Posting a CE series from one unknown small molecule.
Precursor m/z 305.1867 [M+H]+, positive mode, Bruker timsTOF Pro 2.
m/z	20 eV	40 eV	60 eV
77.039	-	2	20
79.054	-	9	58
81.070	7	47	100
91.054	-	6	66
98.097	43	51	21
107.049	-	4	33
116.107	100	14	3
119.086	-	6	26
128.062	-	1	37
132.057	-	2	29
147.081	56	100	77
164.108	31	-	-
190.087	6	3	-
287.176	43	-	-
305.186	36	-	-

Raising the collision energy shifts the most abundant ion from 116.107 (C6H14NO+) to 81.070 (C6H9+).
State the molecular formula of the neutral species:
C17H24N2O3
Can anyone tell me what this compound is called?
1-[2-(2,3-dihydro-1-benzofuran-5-yl)ethyl]-3-[(2-hydroxycyclopentyl)methyl]urea
Translate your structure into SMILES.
O=C(NCCc1ccc2c(c1)CCO2)NCC1CCCC1O
